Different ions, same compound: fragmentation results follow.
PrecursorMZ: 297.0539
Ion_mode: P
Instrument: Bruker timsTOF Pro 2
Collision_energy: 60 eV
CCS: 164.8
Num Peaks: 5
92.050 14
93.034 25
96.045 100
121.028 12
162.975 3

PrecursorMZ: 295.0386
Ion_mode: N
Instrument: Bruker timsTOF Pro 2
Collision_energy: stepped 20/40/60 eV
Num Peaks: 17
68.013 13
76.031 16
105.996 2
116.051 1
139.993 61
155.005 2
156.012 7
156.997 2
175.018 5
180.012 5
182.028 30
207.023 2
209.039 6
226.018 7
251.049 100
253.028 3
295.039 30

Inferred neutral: 296.0466 from 297.0539 as [M+H]+, 296.0459 from 295.0386 as [M-H]-
Formula: C12H12N2O5S
Fragments: from the [M-H]- precursor, 251.049 C11H11N2O3S-; 182.028 C8H8NO2S-; 139.993 C6H4O2S-; 76.031 C6H4-; 68.013 C3H2NO-
Smiles: CC(NS(=O)(=O)c1ccc(C(=O)O)cc1)c1ccon1
